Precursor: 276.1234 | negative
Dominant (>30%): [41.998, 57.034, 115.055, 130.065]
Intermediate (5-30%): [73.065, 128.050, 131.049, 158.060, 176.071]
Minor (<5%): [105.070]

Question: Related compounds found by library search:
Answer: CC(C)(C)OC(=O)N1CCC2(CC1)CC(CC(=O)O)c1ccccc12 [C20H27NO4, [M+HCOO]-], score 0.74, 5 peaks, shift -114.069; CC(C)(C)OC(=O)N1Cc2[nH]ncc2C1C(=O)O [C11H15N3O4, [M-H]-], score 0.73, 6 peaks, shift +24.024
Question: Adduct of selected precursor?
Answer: [M-H]-
Question: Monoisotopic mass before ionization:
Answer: 277.1314
Question: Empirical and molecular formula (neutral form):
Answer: C15H19NO4
Question: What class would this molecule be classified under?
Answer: Organoheterocyclic compounds / Tetrahydroisoquinolines
Question: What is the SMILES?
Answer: CC(C)(C)OC(=O)N1Cc2ccccc2CC1C(=O)O
Question: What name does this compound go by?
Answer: Boc-D-Tic-OH
Question: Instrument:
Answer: Orbitrap ID-X
Question: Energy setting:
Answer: NCE 60
